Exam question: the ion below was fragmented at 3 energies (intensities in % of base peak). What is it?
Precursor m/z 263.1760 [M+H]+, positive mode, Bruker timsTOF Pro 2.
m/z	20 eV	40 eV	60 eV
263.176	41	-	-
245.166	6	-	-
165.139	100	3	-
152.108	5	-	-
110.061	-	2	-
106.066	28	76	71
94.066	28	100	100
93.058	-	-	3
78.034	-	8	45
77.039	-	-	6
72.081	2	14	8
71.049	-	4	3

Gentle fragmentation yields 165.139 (C10H17N2+) as the main ion, while stronger fragmentation makes 94.066 (C6H8N+) the main ion.
1. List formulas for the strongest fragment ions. 165.139 C10H17N2+; 106.066 C7H8N+; 94.066 C6H8N+; 78.034 C5H4N+; 72.081 C4H10N+
2. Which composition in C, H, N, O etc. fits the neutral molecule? C15H22N2O2
3. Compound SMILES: CCCN(CCc1ccccn1)C(=O)C1(O)CCC1
